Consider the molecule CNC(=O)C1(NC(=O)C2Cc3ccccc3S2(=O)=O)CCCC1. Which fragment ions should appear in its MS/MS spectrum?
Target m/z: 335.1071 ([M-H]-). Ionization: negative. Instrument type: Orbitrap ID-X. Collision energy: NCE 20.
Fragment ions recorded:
abundant | 271.144 [C16H19N2O2-]	167.082 [C8H11N2O2-]
less abundant | 335.107 [C16H19N2O4S-]	167.017 [C8H7O2S-]
low abundance | 253.134 [C16H17N2O-]
